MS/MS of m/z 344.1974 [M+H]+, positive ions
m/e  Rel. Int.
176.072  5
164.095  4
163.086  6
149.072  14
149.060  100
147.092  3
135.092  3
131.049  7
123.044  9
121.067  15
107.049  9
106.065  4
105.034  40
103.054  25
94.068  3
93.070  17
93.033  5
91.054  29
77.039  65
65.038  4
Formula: C19H25N3O3
Fragments: 149.072 C8H9N2O+, 149.060 C9H9O2+, 121.067 C8H9O+, 105.034 C7H5O+, 103.054 C8H7+, 93.070 C7H9+, 91.054 C7H7+, 77.039 C6H5+
Name: 4-{1-[(2,3-dihydro-1,4-benzodioxin-5-yl)methyl]pyrrolidin-2-yl}-5-methoxy-1,3-dimethyl-1H-pyrazole
Smiles: c1ccc(CN2CCCC2c2c(C)nn(C)c2OC)c2c1OCCO2
Instrument: Bruker timsTOF Pro 2
Collision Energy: 60 eV
Ccs: 175.4
